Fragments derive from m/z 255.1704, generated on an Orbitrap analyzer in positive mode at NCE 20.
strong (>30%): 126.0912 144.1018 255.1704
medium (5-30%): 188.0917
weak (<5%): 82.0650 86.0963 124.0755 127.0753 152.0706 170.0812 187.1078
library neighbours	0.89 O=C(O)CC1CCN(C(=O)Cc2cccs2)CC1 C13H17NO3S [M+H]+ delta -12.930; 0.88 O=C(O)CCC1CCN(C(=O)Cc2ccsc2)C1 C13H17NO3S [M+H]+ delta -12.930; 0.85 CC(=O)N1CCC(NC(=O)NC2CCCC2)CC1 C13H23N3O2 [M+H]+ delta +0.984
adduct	[M+H]+
neutral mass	254.1630
formula	C13H22N2O3
precursor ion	C13H23N2O3+
fragments	170.0812 C8H12NO3+, 144.1018 C7H14NO2+, 126.0912 C7H12NO+, 82.0650 C5H8N+
smiles	O=C(O)CCC1CCN(C(=O)NC2CCCC2)C1
